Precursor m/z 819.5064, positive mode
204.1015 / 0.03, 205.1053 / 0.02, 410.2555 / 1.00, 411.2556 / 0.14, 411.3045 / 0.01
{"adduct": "[2M+H]+", "formula": "C23H31N5O2", "fragments": "410.2555 C23H32N5O2+, 204.1015 C12H14NO2+", "groups": "amide; tertiary amine; benzene ring; morpholine", "smiles": "CC1c2nnc(C3CCCC3)n2CCN1C(=O)c1ccccc1CN1CCOCC1", "instrument": "Bruker timsTOF Pro 2", "collision_energy": "40 eV", "ccs": "279.3"}
